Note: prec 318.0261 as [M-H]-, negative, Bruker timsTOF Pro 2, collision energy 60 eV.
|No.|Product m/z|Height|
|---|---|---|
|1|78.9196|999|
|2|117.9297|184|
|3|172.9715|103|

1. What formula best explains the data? C11H15BrFN3O2
2. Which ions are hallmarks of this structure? 78.9196 = bromide
3. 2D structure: CCc1n[nH]c(C(=O)N2CC(F)CC2CO)c1Br
